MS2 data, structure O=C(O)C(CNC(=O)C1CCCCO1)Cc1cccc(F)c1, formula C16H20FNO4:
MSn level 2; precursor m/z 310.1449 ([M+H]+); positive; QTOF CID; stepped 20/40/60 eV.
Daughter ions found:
High (>30%):
85.066 / 115.055 / 130.087 / 135.061 / 163.056 / 292.135
Mid (5-30%):
133.045 / 180.083
